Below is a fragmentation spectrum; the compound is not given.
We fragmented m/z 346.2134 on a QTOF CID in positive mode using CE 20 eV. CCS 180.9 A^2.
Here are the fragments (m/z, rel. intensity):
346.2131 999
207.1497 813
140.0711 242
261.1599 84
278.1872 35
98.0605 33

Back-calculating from [M+H]+, 346.2134 - 1.0073 yields a neutral mass of 345.2061 Da.
Mass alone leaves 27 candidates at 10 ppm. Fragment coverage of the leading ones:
C19H27N3O3 +2.6 ppm, 100%
C13H28N7O2P +5.5 ppm, 100%
C12H24FN9O2 +7.0 ppm, 100%
Candidate C19H27N3O3 preferred (+2.6 ppm, RDBE 8); candidates such as C13H28N7O2P achieve the same coverage only with more heteroatom kinds.
Identify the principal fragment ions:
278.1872 C15H24N3O2+, loss of C4H4O
261.1599 C15H21N2O2+, loss of C4H7NO
207.1497 C12H19N2O+, loss of C7H9NO2
140.0711 C7H10NO2+, loss of C12H18N2O
98.0605 C5H8NO+, loss of C14H20N2O2
Substructures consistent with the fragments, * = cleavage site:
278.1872 *NCCC(=O)N1CCN(CCOc2ccccc2)CC1
261.1599 *CCC(=O)N1CCN(CCOc2ccccc2)CC1
207.1497 *N1CCN(CCOc2ccccc2)CC1
140.0711 *C(=O)CCNC(=O)C1CC1
The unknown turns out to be N-{3-oxo-3-[4-(2-phenoxyethyl)piperazin-1-yl]propyl}cyclopropanecarboxamide; its formula is C19H27N3O3 and its SMILES is O=C(NCCC(=O)N1CCN(CCOc2ccccc2)CC1)C1CC1.
